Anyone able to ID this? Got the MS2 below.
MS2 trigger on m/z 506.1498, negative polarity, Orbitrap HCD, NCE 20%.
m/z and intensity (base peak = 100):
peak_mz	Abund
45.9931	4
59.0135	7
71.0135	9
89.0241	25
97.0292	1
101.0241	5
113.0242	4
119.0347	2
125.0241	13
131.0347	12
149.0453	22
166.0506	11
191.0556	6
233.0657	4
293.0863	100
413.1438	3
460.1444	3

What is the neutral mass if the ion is [M+HCOO]-? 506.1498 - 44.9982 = 461.1516 Da.
For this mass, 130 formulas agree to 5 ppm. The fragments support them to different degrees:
C18H30F3NO5S2 -0.3 ppm, 100%
C20H28FNO8S -0.8 ppm, 100%
C18H22F3N5O6 -1.3 ppm, 100%
C19H27NO12 -3.7 ppm, 100%
Result: C19H27NO12 (-3.7 ppm, RDBE 7). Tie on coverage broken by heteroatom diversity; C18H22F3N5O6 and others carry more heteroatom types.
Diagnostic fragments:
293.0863 C11H17O9-, loss of C9H11NO5
166.0506 C8H8NO3-, loss of C12H20O11
149.0453 C5H9O5-, loss of C15H19NO9
131.0347 C5H7O4-, loss of C15H21NO10
125.0241 C6H5O3-, loss of C14H23NO11
89.0241 C3H5O3-, loss of C17H23NO11
71.0135 C3H3O2-, loss of C17H25NO12
Rough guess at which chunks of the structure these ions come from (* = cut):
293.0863 *C1OC(COC2OCC(O)C(O)C2O)C(O)C(O)C1O
166.0506 *Oc1ccc(CC[N+](=O)[O-])cc1
149.0453 *OC1OCC(O)C(O)C1O
131.0347 *C1OCC(O)C(O)C1O
Q: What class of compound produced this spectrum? Carbohydrates and carbohydrate conjugates
The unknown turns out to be Thalictricoside; its formula is C19H27NO12 and its SMILES is O=[N+]([O-])CCc1ccc(OC2OC(COC3OCC(O)C(O)C3O)C(O)C(O)C2O)cc1.
